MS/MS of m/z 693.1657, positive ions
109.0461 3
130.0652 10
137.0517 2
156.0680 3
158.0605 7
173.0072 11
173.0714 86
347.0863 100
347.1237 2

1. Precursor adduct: [2M+H]+
2. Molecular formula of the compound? C17H15FN2O3S
3. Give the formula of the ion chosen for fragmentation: C34H31F2N4O6S2+
4. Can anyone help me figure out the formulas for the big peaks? 347.0863 C17H16FN2O3S+; 173.0714 C10H9N2O+; 173.0072 C7H6FO2S+
5. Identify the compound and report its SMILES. Cc1cc(S(=O)(=O)NCc2cc(=O)[nH]c3ccccc23)ccc1F
6. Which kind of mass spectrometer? Bruker timsTOF Pro 2
7. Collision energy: 60 eV
8. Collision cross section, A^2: 251.2
